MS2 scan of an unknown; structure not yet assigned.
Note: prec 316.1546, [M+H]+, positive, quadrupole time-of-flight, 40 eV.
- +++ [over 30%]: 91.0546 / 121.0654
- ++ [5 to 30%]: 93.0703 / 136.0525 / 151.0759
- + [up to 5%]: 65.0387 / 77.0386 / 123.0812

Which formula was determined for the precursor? C18H22NO4+. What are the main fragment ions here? 151.0759 C9H11O2+; 136.0525 C8H8O2+; 121.0654 C8H9O+; 93.0703 C7H9+; 91.0546 C7H7+. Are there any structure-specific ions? 91.0546 = benzyl/tropylium. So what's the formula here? C18H21NO4. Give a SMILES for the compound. O=C(COc1ccc(C)cc1OC)NCc1ccccc1OC.
